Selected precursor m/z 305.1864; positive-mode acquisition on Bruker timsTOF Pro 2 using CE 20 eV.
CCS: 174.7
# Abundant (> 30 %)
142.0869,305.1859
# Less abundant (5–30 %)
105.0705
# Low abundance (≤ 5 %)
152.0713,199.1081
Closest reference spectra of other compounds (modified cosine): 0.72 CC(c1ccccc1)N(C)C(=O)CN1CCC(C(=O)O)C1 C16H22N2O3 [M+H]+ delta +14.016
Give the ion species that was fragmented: [M+H]+
Neutral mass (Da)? 304.1787
Molecular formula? C17H24N2O3
Unsaturation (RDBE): 7
What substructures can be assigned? carboxylic acid; amide; tertiary amine; benzene ring; piperidine
Top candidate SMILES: Cc1ccccc1CN(C)C(=O)CN1CCCC(C(=O)O)C1
Name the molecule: 1-({methyl[(2-methylphenyl)methyl]carbamoyl}methyl)piperidine-3-carboxylic acid
